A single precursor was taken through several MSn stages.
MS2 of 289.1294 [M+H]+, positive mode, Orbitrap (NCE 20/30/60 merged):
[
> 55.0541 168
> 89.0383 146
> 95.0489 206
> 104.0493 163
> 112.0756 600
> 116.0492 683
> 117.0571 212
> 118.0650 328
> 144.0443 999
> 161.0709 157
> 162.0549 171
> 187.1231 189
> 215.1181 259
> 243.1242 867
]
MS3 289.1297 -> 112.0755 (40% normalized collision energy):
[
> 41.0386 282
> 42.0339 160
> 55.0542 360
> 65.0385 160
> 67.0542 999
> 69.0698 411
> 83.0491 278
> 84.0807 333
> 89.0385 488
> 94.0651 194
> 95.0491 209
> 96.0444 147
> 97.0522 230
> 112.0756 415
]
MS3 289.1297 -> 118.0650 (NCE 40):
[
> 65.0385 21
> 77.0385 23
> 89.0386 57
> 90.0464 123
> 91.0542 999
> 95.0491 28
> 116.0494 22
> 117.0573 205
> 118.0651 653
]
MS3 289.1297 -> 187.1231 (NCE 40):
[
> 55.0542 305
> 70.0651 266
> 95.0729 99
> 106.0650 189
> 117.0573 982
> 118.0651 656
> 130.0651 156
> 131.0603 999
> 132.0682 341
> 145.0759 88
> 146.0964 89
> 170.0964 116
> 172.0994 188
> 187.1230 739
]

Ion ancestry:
C14H17N4O3+ -(C8H7N3O2)-> C6H10NO+
Candidate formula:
C14H16N4O3
Output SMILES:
CC(C)C(NC(=O)c1cn(-c2ccccc2)nn1)C(=O)O
